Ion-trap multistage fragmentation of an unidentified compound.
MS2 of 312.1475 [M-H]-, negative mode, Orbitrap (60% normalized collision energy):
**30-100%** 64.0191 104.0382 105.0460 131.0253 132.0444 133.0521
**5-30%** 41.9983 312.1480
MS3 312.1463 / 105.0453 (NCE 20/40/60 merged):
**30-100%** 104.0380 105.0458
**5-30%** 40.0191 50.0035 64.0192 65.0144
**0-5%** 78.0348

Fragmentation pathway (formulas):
C16H18N5O2-, minus C10H13N3O2 gives C6H5N2-
{"formula": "C16H19N5O2", "smiles": "O=C(Nc1ccc2n[nH]nc2c1)C1CC(=O)N(C2CCCC2)C1"}
